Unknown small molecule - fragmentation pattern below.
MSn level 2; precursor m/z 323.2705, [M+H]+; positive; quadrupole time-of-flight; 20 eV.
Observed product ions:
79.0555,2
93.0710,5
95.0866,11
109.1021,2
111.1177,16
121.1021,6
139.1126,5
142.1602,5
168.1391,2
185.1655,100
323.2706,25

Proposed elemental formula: C19H34N2O2
Identify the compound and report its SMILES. CCC1CCC(N(C)C(=O)NC(C2CCOCC2)C2CC2)CC1
